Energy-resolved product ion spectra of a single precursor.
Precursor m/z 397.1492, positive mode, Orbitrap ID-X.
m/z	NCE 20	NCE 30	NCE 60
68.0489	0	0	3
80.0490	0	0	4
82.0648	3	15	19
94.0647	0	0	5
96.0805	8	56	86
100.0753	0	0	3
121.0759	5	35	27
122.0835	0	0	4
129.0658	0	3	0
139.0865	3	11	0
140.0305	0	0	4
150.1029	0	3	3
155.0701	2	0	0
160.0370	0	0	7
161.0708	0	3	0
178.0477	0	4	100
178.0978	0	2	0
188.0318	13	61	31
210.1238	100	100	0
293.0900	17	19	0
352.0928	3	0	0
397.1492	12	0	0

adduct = [M+H]+
fragments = 210.1238 C10H16N3O2+; 188.0318 C8H5F3NO+; 139.0865 C7H11N2O+; 121.0759 C7H9N2+; 96.0805 C6H10N+
formula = C18H19F3N4O3
smiles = COCc1nnc(C23CCC2CCN3C(=O)Cc2cc(C(F)(F)F)ccn2)o1
